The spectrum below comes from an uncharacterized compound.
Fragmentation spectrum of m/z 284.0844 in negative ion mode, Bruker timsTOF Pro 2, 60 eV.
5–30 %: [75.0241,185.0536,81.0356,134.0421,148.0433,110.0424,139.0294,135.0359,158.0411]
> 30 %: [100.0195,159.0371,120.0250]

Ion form [M-H]-; neutral M computed as 284.0844 + 1.0073 = 285.0917.
Accurate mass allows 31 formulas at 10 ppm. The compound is C15H12FN3O2 (+1.1 ppm, 11 rings plus double bonds).
MS2 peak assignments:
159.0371 C9H4FN2-, loss of C6H7NO2
139.0294 C9H3N2-, loss of C6H8FNO2
75.0241 C6H3-, loss of C9H8FN3O2
The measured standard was N-[1-(2-fluorophenyl)-1H-pyrazol-4-yl]-2-methylfuran-3-carboxamide (C15H12FN3O2), SMILES Cc1occc1C(=O)Nc1cnn(-c2ccccc2F)c1.
